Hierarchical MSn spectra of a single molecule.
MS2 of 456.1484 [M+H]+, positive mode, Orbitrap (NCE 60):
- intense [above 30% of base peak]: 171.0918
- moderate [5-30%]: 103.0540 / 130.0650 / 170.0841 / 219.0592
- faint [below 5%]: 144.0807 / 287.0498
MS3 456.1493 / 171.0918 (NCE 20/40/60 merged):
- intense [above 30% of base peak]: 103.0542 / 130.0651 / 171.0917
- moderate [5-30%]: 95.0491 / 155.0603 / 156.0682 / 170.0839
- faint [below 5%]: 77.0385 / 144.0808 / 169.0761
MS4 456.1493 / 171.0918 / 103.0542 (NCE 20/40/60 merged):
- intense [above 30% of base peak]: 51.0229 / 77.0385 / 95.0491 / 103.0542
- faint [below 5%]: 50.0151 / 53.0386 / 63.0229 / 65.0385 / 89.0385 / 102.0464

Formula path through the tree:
C25H22N5O2S+, minus C14H11N3O2S gives C11H11N2+
- Formula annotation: C25H21N5O2S
- Deduced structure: Cn1ccnc1C(NC(=O)c1cnc2sc(Cc3ccccc3)cn2c1=O)c1ccccc1
